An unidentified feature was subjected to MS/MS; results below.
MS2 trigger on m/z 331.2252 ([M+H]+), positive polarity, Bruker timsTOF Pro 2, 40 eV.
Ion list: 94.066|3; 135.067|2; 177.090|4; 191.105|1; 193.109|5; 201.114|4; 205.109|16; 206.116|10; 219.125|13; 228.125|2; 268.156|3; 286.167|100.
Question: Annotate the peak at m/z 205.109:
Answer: C10H13N4O+
Question: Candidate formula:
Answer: C17H26N6O
Question: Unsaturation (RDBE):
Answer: 8
Question: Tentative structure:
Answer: CN(C)CC1CC(O)CN1c1cc(NCCn2cccc2)ncn1
